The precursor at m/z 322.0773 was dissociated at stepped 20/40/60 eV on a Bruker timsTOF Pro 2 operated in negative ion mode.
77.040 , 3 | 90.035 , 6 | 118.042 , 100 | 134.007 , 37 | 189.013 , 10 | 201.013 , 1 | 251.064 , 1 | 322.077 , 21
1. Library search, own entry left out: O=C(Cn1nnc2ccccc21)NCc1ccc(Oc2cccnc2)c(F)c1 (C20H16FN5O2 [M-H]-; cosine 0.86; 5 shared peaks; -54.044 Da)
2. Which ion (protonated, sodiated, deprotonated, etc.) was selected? [M-H]-
3. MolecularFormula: C16H13N5OS
4. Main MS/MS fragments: 189.013 C9H5N2OS-, 134.007 C7H4NS-, 118.042 C6H4N3-
5. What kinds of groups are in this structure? amide; benzene ring; thiazole
6. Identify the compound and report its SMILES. O=C(Cn1nnc2ccccc21)NCc1nc2ccccc2s1
